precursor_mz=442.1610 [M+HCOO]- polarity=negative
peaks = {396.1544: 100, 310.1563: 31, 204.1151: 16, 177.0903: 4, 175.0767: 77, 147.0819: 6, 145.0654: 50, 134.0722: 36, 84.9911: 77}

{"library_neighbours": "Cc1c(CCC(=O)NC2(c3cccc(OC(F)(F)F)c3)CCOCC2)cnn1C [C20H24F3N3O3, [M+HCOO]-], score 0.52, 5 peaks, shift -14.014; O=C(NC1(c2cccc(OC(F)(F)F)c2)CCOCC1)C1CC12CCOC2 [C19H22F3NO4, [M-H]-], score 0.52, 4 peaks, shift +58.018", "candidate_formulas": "C19H22F3N3O3 (+3.7 ppm), C17H27N5O2S2 (+5.5 ppm), C13H27F4N3O4S (-7.7 ppm); 109 CHNOPSFCl formulas within 10 ppm", "formula": "C19H22F3N3O3", "fragments": "396.1544 C19H21F3N3O3-; 175.0767 C11H11O2-; 145.0654 C10H9O-; 134.0722 C7H8N3-; 84.9911 CF3O-", "groups": "amide; benzene ring; pyrazole; trifluoromethyl", "smiles": "Cn1cc(CCC(=O)NC2(c3cccc(OC(F)(F)F)c3)CCOCC2)cn1", "instrument": "Bruker timsTOF Pro 2", "collision_energy": "40 eV", "ccs": "194.9"}
